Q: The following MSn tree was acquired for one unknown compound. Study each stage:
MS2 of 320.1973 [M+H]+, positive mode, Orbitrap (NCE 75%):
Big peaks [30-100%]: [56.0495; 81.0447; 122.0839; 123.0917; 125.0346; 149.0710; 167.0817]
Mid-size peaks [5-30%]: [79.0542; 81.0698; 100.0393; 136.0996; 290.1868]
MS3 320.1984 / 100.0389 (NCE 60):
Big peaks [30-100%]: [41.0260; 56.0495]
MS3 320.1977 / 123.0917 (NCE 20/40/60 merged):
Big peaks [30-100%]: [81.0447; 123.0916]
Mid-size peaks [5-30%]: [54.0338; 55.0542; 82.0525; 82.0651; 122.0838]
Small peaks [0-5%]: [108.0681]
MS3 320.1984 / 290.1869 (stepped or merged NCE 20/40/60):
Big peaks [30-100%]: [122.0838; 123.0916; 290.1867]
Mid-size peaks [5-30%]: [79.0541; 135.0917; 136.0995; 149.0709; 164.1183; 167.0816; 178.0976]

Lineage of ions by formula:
C17H26N3O3+, minus C13H20N2O gives C4H6NO2+
C17H26N3O3+, minus C10H15NO3 gives C7H11N2+
C17H26N3O3+, minus CH2O gives C16H24N3O2+
- What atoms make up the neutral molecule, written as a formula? C17H25N3O3
- What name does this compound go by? 10-{5H,6H,7H,8H-imidazo[1,2-a]pyridine-3-carbonyl}-3,7-dioxa-10-azaspiro[5.6]dodecane
- Enter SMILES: O=C(c1cnc2n1CCCC2)N1CCOC2(CCOCC2)CC1
